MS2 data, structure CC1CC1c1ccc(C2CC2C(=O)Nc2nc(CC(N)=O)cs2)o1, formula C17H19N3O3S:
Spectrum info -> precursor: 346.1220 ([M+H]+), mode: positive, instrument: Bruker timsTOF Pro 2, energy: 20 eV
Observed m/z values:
tall	158.039 [C5H8N3OS+], 161.097 [C11H13O+], 189.092 [C12H13O2+], 224.050, 346.123 [C17H20N3O3S+]
medium	179.028 [C8H7N2OS+], 301.102 [C16H17N2O2S+], 329.095 [C17H17N2O3S+]
short	113.018 [C4H5N2S+], 121.066 [C8H9O+], 133.102 [C10H13+], 135.046 [C8H7O2+], 141.013 [C5H5N2OS+], 147.045 [C9H7O2+], 161.060 [C10H9O2+], 184.017 [C6H6N3O2S+], 207.024, 273.107 [C15H17N2OS+], 304.111 [C15H18N3O2S+], 328.112 [C17H18N3O2S+]
Ion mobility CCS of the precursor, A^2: 193.7
